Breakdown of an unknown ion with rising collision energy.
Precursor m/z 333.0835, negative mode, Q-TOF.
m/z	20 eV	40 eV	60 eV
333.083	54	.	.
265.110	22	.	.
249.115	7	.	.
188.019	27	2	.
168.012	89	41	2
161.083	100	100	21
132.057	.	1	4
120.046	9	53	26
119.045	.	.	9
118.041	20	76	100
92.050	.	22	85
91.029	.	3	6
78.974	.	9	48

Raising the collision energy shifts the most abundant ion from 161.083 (C8H9N4-) to 118.041 (C6H4N3-).
{"adduct": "[M-H]-", "fragments": "188.019 C7H7FNO2S-, 168.012 C7H6NO2S-, 161.083 C8H9N4-, 118.041 C6H4N3-, 92.050 C6H6N-, 78.974 HNO2S-", "formula": "C15H15FN4O2S", "smiles": "c1cccc(CS(=O)(=O)NCCNc2ncccc2C#N)c1F"}
